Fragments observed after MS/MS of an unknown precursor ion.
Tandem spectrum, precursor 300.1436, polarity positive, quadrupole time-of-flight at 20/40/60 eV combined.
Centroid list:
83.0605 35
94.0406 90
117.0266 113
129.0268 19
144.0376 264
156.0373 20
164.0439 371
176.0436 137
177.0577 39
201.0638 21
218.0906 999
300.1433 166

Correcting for [M+H]+, the parent compound comes out at 300.1436 - 1.0073 = 299.1363 Da.
Within 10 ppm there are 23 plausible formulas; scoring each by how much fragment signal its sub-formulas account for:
C8H22FN7S2 +0.4 ppm, 89%
C8H22N5O5P +1.6 ppm, 75%
C13H16F3N5 +1.8 ppm, 100%
C10H17N7O4 +7.1 ppm, 78%
C13H16F3N5 accounts for the largest share of fragment intensity and is selected (+1.8 ppm, RDBE 7).
Given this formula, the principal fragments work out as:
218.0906 C9H11F3N3+, loss of C4H6N2
176.0436 C6H5F3N3+, loss of C7H12N2
164.0439 C5H5F3N3+, loss of C8H12N2
144.0376 C5H4F2N3+, loss of C8H13FN2
94.0406 C4H4N3+, loss of C9H13F3N2
83.0605 C4H7N2+, loss of C9H10F3N3
Fragment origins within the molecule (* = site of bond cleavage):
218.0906 *C(C)C(C)Nc1nccc(C(F)(F)F)n1
176.0436 *C(*)Nc1nccc(C(F)(F)F)n1
164.0439 *Nc1nccc(C(F)(F)F)n1
94.0406 *Nc1nccc(*)n1
Hence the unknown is Cc1cnn(C(C)C(C)Nc2nccc(C(F)(F)F)n2)c1, corresponding to C13H16F3N5.
